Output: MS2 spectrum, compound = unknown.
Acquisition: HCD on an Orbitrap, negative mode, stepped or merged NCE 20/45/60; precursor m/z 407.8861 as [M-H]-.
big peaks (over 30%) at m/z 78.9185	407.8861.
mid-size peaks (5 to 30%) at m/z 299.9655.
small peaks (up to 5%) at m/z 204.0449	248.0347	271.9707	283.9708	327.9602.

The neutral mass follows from [M-H]- as 407.8861 + 1.0073 = 408.8934 Da.
The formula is C15H9Br2NO3 (-3.8 ppm, RDBE 11).
Annotated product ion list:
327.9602 C15H7BrNO3-, loss of hydrogen bromide (BrH)
299.9655 C14H7BrNO2-, loss of CHBrO
283.9708 C14H7BrNO-, loss of CHBrO2
271.9707 C13H7BrNO-, loss of C2HBrO2
78.9185 Br-, loss of C15H8BrNO3; bromide
Name: LC3-mHTT-IN-AN1; Formula: C15H9Br2NO3; SMILES: O=C1Nc2ccc(Br)cc2C1=Cc1cc(O)c(O)c(Br)c1
